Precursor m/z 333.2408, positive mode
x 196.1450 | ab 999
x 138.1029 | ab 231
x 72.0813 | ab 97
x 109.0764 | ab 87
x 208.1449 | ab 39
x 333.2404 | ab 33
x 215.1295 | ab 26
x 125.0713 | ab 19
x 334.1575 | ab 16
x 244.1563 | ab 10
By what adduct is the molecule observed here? [M+H]+. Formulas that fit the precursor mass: C14H29FN6O2 (-0.2 ppm), C17H28N6O (+3.2 ppm), C19H34F2S (-4.2 ppm), C14H32N6OS (-6.9 ppm); 14 CHNOPSFCl formulas within 10 ppm. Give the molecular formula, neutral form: C17H28N6O. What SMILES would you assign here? CCN1CCOC(CNCc2ccnn2CC)C1c1cnn(C)c1. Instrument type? Bruker timsTOF Pro 2. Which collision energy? 20 eV. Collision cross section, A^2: 178.2.
